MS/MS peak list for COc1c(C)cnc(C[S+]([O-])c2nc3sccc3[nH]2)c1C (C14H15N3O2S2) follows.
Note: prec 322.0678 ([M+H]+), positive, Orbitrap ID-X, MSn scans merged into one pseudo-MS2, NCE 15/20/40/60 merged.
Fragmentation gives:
77.0385,22
93.0698,20
108.0806,43
120.0806,33
121.0884,20
122.0962,12
136.0215,18
136.0755,100
150.0912,34
151.0991,99
165.0242,22
166.0321,13
168.1019,51
180.0477,39
181.0555,13
198.0584,58
